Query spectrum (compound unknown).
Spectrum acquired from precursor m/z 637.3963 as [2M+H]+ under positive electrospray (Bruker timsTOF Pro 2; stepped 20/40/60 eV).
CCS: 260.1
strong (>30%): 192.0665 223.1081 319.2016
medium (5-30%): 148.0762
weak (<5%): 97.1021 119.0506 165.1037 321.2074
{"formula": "C18H26N2O3", "groups": "amide, benzene ring", "smiles": "CNC(=O)c1cccc(CNC(=O)COC2CCCCC2C)c1", "name": "N-methyl-3-({2-[(2-methylcyclohexyl)oxy]acetamido}methyl)benzamide"}
